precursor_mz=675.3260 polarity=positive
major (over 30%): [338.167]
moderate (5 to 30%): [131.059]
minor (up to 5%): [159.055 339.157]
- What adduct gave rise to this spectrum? [2M+H]+
- Formula: C20H20FN3O
- Which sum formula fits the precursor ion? C40H41F2N6O2+
- Inferred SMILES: O=C(Cc1c[nH]c2ncccc12)N(CCc1cccc(F)c1)C1CC1
- Proposed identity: N-cyclopropyl-N-[2-(3-fluorophenyl)ethyl]-2-{1H-pyrrolo[2,3-b]pyridin-3-yl}acetamide
- Instrument: Bruker timsTOF Pro 2
- Collision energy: 60 eV
- Collision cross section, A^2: 248.9
